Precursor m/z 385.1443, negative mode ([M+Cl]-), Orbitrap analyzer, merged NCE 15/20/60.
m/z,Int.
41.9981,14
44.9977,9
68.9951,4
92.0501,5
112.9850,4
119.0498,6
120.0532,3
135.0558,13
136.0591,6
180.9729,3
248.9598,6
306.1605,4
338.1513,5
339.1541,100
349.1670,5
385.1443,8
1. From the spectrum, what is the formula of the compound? C20H22N4O2
2. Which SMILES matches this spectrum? CC(NC(=O)C(Cc1c[nH]c2ccccc12)NC(N)=O)c1ccccc1
